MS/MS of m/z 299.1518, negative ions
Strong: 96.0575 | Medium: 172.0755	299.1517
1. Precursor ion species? [M-H]-
2. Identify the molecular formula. C16H20N4O2
3. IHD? 9
4. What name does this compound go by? 3-(1-methyl-1H-pyrazol-4-yl)-1-{[(2S,3R)-2-phenyloxolan-3-yl]methyl}urea
5. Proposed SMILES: Cn1cc(NC(=O)NCC2CCOC2c2ccccc2)cn1
6. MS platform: Bruker timsTOF Pro 2
7. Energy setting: 20 eV
8. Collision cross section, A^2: 177.3
